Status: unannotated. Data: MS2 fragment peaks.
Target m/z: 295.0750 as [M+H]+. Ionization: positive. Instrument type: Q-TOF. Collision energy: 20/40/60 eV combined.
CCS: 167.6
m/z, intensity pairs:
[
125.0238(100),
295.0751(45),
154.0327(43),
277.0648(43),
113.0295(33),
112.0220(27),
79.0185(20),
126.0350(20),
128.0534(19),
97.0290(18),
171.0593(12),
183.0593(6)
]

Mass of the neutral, [M+H]+ basis: 295.0750 - 1.0073 = 294.0677 Da
58 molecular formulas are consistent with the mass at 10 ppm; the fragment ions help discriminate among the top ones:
C13H14N2O4S +1.0 ppm, 100%
C11H16F2N2OS2 +1.7 ppm, 89%
C10H15FN2O5S -2.9 ppm, 88%
With C13H14N2O4S, the peak at m/z 97.0290 becomes C5H5O2+; with C11H16F2N2OS2 it stays unassigned.
Final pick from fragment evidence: C13H14N2O4S, at +1.0 ppm, RDBE 8.
Identify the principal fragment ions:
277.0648 C13H13N2O3S+, loss of water (H2O)
154.0327 C7H8NOS+, loss of C6H7NO3
125.0238 C6H5O3+, loss of C7H10N2OS
113.0295 C5H7NS+, loss of C8H8NO4
112.0220 C5H6NS+, loss of C8H9NO4
Pretty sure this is CC(C)c1ncc(C(=O)NCc2ccc(C(=O)O)o2)s1 - formula checks out as C13H14N2O4S.
